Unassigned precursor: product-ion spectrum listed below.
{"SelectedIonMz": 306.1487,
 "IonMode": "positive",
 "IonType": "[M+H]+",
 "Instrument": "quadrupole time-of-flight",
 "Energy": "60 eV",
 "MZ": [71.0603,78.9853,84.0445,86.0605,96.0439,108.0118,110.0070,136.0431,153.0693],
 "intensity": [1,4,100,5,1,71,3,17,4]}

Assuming [M+H]+, subtracting the adduct gives 306.1487 - 1.0073 = 305.1414 Da for the neutral.
Within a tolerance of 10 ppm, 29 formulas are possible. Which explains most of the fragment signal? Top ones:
C10H17F2N7O2 +0.8 ppm, 98%
C11H21FN5O2P -0.9 ppm, 98%
C12H23N3O4S +1.6 ppm, 100%
C13H24NO5P +7.3 ppm, 98%
m/z 78.9853 is explained by C12H23N3O4S as CH3O2S+; no subformula of C10H17F2N7O2 matches it.
Formula C12H23N3O4S matches the most product ion signal (+1.6 ppm, 3 rings plus double bonds).
Identify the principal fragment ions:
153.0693 C4H13N2O2S+, loss of C8H11NO2
136.0431 C4H10NO2S+, loss of C8H14N2O2
108.0118 C2H6NO2S+, loss of C10H18N2O2
86.0605 C4H8NO+, loss of C8H16N2O3S
84.0445 C4H6NO+, loss of C8H18N2O3S
78.9853 CH3O2S+, loss of C11H21N3O2
Likely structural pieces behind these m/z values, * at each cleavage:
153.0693 *NCCCN(*)S(C)(=O)=O
136.0431 *N(C(C)C)S(C)(=O)=O
108.0118 *CN(*)S(C)(=O)=O
86.0605 *C1CCC(=O)N1
Taken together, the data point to CC(C)N(CCCNC(=O)C1CCC(=O)N1)S(C)(=O)=O (C12H23N3O4S).
